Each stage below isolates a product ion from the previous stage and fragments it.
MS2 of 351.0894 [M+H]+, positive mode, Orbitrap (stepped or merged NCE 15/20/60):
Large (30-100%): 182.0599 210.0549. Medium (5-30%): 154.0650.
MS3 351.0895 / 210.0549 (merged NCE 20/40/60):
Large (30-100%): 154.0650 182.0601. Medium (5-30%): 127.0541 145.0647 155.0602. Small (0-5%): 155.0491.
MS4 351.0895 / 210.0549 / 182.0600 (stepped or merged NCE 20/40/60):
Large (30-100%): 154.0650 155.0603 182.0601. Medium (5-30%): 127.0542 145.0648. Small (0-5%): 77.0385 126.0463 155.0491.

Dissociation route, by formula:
C20H16ClN2O2+, minus C7H8ClN gives C13H8NO2+, minus CO gives C12H8NO+
- Provide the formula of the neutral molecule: C20H15ClN2O2
- Can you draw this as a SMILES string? Cc1cc(Cl)ccc1NC(=O)CN1C(=O)c2cccc3cccc1c23
- Give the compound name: N-(4-chloro-2-methylphenyl)-2-(2-oxobenzo[cd]indol-1(2H)-yl)acetamide
